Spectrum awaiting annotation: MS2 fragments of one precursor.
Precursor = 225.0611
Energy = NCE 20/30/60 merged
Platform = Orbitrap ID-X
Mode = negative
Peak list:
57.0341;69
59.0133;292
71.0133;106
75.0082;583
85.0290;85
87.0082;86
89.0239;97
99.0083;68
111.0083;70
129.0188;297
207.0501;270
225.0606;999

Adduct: [M-H]-
Neutral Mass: 226.0689
Precursor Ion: C7H13O8-
Fragments: 129.0188 C5H5O4-; 75.0082 C2H3O3-; 59.0133 C2H3O2-
Diagnostic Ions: 59.0133 = acetate or sugar cross-ring ion
Formula: C7H14O8
Rdbe: 1
Name: Glucoheptonic acid
Smiles: C(O)(C(O)C(O)CO)C(O)C(O)C(=O)O
